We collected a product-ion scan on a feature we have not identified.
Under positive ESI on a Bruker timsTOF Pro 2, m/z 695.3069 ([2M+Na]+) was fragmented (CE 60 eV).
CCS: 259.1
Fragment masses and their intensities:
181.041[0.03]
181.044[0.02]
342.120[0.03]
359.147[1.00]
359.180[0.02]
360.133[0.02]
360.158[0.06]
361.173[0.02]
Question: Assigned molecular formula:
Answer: C19H20N4O2
Question: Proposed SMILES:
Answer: CCn1cc(CC(=O)Nc2ccc(NC(N)=O)cc2)c2ccccc21
